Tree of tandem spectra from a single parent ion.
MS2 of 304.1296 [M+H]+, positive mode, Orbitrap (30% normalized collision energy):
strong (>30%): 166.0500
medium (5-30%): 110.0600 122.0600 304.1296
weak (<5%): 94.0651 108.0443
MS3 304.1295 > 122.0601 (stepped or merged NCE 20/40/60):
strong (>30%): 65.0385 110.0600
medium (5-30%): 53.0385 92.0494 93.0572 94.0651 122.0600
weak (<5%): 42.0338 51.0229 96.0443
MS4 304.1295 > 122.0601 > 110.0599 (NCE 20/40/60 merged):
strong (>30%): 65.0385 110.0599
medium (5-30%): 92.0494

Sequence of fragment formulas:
C15H18N3O4+ -(C8H10N2O3)-> C7H8NO+ -(C)-> C6H8NO+
1. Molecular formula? C15H17N3O4
2. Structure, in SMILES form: COc1ccc(C(=O)NCc2cccnc2OC)c(OC)n1
3. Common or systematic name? 2,6-DIMETHOXY-N-[(2-METHOXYPYRIDIN-3-YL)METHYL]PYRIDINE-3-CARBOXAMIDE
